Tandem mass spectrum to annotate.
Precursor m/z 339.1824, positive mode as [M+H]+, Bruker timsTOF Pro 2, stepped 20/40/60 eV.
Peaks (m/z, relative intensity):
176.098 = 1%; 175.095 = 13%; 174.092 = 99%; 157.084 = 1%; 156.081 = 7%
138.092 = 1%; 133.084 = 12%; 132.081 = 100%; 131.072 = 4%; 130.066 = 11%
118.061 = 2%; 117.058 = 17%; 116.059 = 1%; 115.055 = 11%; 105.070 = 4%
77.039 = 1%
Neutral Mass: 338.1743
Precursor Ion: C19H23N4O2+
Fragments: 174.092 C11H12NO+; 132.081 C9H10N+; 130.066 C9H8N+; 117.058 C8H7N+; 115.055 C9H7+
Formula: C19H22N4O2
Rdbe: 11
Groups: amide, benzene ring, alkyne
Smiles: C#CCCC1(CCC(=O)NC2CCN(C(C)=O)c3ccccc32)N=N1
